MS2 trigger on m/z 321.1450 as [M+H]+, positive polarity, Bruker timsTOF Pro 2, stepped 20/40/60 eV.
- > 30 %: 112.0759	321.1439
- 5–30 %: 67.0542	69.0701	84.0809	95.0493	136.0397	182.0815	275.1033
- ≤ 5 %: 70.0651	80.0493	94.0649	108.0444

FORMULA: C16H20N2O5
FRAGMENTS: 275.1033 C14H15N2O4+, 182.0815 C9H12NO3+, 136.0397 C7H6NO2+, 112.0759 C6H10NO+, 84.0809 C5H10N+
SMILES: CCOC(=O)c1cc(NC(=O)C2CCCCC(=O)N2)ccc1O
